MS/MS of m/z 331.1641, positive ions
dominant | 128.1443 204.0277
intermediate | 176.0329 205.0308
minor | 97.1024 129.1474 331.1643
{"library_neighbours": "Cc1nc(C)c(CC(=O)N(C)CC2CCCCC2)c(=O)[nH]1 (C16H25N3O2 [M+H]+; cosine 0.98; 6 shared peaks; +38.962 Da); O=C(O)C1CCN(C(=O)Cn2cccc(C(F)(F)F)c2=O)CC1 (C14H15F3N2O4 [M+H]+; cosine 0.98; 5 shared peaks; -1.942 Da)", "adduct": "[M+H]+", "neutral_mass": "330.1555", "candidate_formulas": "C14H26F3O3P (-1.0 ppm), C9H21F3N8S (+1.9 ppm), C16H21F3N2O2 (+4.0 ppm), C14H18N8O2 (+4.7 ppm), C16H27O5P (-8.4 ppm); 45 CHNOPSFCl formulas within 10 ppm", "formula": "C16H21F3N2O2", "groups": "amide, pyridine, trifluoromethyl", "smiles": "CC1CCC(N(C)C(=O)Cn2cc(C(F)(F)F)ccc2=O)CC1", "instrument": "Bruker timsTOF Pro 2", "collision_energy": "20 eV", "ccs": "175.2"}
